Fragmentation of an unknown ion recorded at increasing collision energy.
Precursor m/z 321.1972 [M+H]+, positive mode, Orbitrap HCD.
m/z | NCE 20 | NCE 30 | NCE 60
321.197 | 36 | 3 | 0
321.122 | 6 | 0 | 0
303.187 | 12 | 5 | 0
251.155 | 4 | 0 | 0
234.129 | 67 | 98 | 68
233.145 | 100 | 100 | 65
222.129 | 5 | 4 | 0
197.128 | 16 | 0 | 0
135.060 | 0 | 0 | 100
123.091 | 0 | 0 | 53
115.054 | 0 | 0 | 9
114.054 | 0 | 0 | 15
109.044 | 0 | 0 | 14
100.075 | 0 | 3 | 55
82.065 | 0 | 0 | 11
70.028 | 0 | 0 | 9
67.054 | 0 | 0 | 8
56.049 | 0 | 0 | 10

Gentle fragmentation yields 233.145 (C14H18FN2+) as the main ion, while stronger fragmentation makes 135.060 (C9H8F+) the main ion.
formula	C18H25FN2O2
smiles	CC(C)C(=O)NCC(Cc1cccc(F)c1)N1CCCCC1=O
